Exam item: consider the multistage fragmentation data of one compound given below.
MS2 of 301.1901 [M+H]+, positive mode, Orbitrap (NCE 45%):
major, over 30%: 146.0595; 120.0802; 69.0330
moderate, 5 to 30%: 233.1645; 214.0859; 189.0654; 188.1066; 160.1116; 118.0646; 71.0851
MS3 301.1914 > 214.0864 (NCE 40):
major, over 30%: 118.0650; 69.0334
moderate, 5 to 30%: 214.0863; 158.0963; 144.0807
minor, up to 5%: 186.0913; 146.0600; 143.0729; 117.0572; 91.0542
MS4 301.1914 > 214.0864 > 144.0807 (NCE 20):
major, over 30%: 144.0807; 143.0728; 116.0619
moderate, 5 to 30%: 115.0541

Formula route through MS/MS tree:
C18H25N2O2+ -(C5H13N)-> C13H12NO2+ -(C3H2O2)-> C10H10N+
FORMULA	C18H24N2O2
SMILES	CC(C)CCNC(=O)c1cccc2c1CCN2C(=O)C1CC1
NAME	1-CYCLOPROPANECARBONYL-N-(3-METHYLBUTYL)-2,3-DIHYDRO-1H-INDOLE-4-CARBOXAMIDE
